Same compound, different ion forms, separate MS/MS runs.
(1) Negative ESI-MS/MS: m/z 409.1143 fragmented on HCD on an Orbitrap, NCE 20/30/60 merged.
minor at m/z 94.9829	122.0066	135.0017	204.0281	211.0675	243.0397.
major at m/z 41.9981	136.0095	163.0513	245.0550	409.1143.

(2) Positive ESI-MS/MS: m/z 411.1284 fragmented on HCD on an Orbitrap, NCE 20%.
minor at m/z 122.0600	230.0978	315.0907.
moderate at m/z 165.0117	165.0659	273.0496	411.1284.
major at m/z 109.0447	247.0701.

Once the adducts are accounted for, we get 410.1216 from 409.1143 as [M-H]-, 410.1211 from 411.1284 as [M+H]+.
1. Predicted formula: C21H19FN4O2S
2. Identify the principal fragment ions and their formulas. from the [M-H]- precursor, 245.0550 C13H10FN2S-, 163.0513 C8H7N2O2-, 136.0095 C6H4N2S-, 135.0017 C6H3N2S-, 41.9981 CNO-
3. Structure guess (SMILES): Cc1nn(Cc2ccc(F)cc2)c2sc(C(=O)NCCc3ccc(=O)[nH]c3)cc12
